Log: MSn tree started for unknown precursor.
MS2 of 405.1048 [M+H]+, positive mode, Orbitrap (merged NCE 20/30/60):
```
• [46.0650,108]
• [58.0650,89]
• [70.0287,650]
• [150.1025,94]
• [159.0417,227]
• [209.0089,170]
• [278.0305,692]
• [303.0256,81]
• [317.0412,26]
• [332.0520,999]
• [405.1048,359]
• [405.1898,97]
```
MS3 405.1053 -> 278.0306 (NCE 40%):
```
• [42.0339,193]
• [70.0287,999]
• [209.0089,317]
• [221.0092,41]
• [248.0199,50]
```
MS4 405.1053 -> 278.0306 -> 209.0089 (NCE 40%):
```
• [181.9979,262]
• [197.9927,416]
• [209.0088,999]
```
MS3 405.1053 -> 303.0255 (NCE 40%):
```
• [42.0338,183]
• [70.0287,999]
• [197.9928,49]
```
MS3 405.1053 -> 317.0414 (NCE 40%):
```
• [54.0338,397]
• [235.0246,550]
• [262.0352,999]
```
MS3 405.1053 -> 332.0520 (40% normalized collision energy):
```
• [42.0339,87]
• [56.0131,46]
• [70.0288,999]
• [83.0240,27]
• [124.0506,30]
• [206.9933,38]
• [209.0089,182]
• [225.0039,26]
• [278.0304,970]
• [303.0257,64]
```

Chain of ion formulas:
C15H17ClF3N6O2+ -(C4H10N2O)-> C11H7ClF3N4O+
C15H17ClF3N6O2+ -(C3H8N2O)-> C12H9ClF3N4O+
C15H17ClF3N6O2+ -(C3H7NO)-> C12H10ClF3N5O+
1. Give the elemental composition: C15H16ClF3N6O2
2. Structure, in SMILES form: CN(C)C(=O)Cn1nc2n(c1=O)CCN(c1ncc(C(F)(F)F)cc1Cl)C2
